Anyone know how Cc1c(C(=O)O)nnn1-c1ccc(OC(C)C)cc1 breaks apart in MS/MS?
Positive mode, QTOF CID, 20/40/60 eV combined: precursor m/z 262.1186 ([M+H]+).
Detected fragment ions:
80.013 21
91.055 200 C7H7+
93.034 45 C6H5O+
117.058 155
118.065 154
119.050 71 C8H7O+
128.050 49
134.061 105
146.061 369
148.076 24
174.055 999
176.108 94
244.108 52 C13H14N3O2+
262.120 80 C13H16N3O3+
